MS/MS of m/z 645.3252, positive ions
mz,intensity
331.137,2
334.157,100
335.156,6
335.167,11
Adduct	[2M+Na]+
Formula	C15H25N3O2S
Instrument	Bruker timsTOF Pro 2
Collision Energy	20 eV
